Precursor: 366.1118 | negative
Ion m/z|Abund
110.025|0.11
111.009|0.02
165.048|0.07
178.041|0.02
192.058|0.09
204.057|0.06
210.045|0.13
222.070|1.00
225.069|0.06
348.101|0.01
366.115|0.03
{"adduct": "[M-H]-", "candidate_formulas": "C9H24ClFN5O5P (+0.9 ppm), C18H22ClNO5 (+1.2 ppm), C12H24ClF2NO7 (-5.1 ppm), C17H19F2N3O2S (+6.7 ppm); 98 CHNOPSFCl formulas within 10 ppm", "formula": "C18H22ClNO5", "fragments": "222.070 C12H13ClNO-; 210.045 C11H11ClO2-; 192.058 C11H11ClN-; 165.048 C10H10Cl-; 110.025 C5H4NO2-", "smiles": "COc1ccc(Cl)cc1C1(CNC(=O)C2CC2C(=O)O)CCOCC1", "instrument": "Bruker timsTOF Pro 2", "collision_energy": "40 eV", "ccs": "183.9"}
